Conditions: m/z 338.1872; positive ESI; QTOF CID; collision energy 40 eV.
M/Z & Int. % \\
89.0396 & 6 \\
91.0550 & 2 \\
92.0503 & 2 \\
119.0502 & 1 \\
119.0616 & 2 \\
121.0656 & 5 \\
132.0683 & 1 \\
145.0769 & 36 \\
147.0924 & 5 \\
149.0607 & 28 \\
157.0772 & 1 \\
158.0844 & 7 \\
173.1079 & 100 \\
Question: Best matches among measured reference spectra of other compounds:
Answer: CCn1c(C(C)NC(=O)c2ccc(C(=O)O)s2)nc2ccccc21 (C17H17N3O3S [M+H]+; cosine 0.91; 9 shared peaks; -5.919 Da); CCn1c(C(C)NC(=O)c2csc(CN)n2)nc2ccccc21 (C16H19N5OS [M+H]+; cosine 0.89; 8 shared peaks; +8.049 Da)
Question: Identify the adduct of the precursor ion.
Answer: [M+H]+
Question: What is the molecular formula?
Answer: C20H23N3O2
Question: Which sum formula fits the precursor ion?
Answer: C20H24N3O2+
Question: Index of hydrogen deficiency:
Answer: 11
Question: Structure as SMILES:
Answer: CCn1c(C(C)NC(=O)c2cccc(COC)c2)nc2ccccc21
